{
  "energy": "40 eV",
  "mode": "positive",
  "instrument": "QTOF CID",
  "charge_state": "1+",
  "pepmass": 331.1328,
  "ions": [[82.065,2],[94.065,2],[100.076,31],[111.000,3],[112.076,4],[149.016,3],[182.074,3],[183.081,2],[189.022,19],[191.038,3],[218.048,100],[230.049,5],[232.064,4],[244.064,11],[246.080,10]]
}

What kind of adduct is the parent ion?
[M+H]+
Give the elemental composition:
C17H19ClN4O
Key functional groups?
alcohol, tertiary amine, benzene ring, pyrrolidine, aryl chloride
Structure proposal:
OC1CCN(C2CN(c3ccc(-c4ccccc4Cl)nn3)C2)C1
Name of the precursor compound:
(3R)-1-{1-[6-(2-chlorophenyl)pyridazin-3-yl]azetidin-3-yl}pyrrolidin-3-ol
